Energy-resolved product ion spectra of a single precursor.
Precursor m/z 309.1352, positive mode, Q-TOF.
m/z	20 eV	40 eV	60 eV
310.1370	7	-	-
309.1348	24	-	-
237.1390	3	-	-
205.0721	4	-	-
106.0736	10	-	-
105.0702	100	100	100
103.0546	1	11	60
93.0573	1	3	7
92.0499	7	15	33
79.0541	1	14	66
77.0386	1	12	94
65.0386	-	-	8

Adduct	[M+H]+
Fragments	105.0702 C8H9+; 103.0546 C8H7+; 92.0499 C6H6N+; 79.0541 C6H7+; 77.0386 C6H5+
Formula	C17H16N4O2
Smiles	O=C(OCCc1ccccc1)c1cn(Cc2cccnc2)nn1
